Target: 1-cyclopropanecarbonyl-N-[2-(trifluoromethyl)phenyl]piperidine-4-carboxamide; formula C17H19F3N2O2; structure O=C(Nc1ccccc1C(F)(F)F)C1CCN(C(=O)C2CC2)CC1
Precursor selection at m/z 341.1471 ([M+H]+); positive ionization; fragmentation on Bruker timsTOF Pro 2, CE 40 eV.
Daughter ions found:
above 30% of base peak: 112.0761 84.0808. 5-30%: 94.0650 69.0333. below 5%: 273.1192 152.1071 131.1187 114.0922.
CCS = 174.1
